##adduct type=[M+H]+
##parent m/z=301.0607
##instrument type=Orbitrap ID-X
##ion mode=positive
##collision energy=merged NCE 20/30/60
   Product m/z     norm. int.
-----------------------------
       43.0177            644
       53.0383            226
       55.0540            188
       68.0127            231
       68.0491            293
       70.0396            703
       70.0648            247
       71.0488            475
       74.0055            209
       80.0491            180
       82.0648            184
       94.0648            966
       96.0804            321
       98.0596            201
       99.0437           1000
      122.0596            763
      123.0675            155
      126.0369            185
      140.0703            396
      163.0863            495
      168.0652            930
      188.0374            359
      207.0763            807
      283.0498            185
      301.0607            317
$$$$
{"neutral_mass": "300.0528", "precursor_ion": "C10H13N4O5S+", "fragments": "168.0652 C8H10NO3+; 122.0596 C7H8NO+; 99.0437 C5H7O2+", "formula": "C10H12N4O5S", "rdbe": "7", "class": "Organic acids and derivatives > Carboxylic acids and derivatives > Amino acids, peptides, and analogues", "groups": "carboxylic acid, lactam", "name": "Tazobactam", "smiles": "n1nccn1CC1(C)C(C(=O)O)N2C(=O)CC2S1(=O)=O"}
